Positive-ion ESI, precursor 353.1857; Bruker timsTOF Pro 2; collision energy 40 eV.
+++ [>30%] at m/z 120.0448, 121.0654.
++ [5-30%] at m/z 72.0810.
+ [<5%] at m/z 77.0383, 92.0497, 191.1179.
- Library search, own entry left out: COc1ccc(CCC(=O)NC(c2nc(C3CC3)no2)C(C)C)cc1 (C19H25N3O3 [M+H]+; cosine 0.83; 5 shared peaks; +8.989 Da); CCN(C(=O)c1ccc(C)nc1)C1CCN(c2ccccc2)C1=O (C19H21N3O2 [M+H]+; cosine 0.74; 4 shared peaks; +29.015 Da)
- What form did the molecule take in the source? [M+H]+
- Assigned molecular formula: C21H24N2O3
- Hallmark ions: 121.0654 = methoxybenzyl
- Any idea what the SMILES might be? COc1ccc(CCC(=O)Nc2ccccc2C(=O)N2CCCC2)cc1
